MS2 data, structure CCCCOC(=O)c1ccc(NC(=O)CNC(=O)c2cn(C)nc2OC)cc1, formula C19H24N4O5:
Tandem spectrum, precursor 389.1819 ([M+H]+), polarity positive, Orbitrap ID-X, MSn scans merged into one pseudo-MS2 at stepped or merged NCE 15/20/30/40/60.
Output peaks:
strong (>30%): 139.050 [C6H7N2O2+] 196.072 [C8H10N3O3+]
medium (5-30%): 71.060 [C3H7N2+] 168.077 [C7H10N3O2+] 82.029 [C4H4NO+] 124.027 [C5H4N2O2+]
weak (<5%): 44.049 [C2H6N+] 55.018 [C3H3O+]
